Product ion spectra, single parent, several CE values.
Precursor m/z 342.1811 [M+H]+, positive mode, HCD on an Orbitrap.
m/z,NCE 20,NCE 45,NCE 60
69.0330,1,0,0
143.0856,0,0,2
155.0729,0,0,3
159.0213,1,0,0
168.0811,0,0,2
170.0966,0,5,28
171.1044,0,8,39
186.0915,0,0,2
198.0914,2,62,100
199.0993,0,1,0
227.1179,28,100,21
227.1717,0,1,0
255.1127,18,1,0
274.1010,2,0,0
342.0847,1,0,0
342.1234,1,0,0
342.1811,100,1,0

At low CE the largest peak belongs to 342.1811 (C19H24N3O3+); by high CE, 198.0914 (C13H12NO+) is largest.
fragments: 255.1127 C15H15N2O2+, 227.1179 C14H15N2O+, 198.0914 C13H12NO+, 171.1044 C12H13N+, 170.0966 C12H12N+
formula: C19H23N3O3
smiles: c1(C)c(CC)nc2ccccc2c1C(=O)NCC(=O)N1CCOCC1
